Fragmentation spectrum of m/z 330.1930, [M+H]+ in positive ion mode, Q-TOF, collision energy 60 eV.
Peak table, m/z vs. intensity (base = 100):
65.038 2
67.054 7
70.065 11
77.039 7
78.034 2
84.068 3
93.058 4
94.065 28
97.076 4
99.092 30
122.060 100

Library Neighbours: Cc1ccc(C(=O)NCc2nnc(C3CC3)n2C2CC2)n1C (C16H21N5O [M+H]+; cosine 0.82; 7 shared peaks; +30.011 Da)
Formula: C17H23N5O2
Smiles: C1CC1c1noc(C2CN(C(=O)c3[nH]c(C)cc3C)CCN2C)n1
